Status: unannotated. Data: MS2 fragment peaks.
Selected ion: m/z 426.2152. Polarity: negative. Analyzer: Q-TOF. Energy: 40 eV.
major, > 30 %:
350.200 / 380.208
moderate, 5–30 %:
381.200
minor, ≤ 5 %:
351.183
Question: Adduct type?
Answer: [M+HCOO]-
Question: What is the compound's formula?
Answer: C21H27N5O2
Question: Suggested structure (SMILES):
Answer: O=C1CCCN1c1cccc(CNc2cc(N3CCCC(CO)C3)ncn2)c1
